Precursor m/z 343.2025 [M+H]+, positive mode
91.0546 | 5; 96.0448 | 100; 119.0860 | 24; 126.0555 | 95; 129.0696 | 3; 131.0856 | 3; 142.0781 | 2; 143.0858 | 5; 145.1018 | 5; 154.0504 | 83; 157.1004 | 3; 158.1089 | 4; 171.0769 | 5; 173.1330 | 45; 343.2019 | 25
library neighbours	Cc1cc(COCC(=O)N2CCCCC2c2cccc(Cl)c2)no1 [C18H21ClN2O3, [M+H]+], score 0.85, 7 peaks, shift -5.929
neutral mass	342.1943
formula	C20H26N2O3
fragments	154.0504 C7H8NO3+; 126.0555 C6H8NO2+; 96.0448 C5H6NO+
smiles	Cc1cc(COCC(=O)N2CCCCC2c2cccc(C)c2C)no1
name	1-[2-(2,3-dimethylphenyl)piperidin-1-yl]-2-[(5-methyl-1,2-oxazol-3-yl)methoxy]ethan-1-one
instrument	Bruker timsTOF Pro 2
collision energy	stepped 20/40/60 eV
ccs	183.9
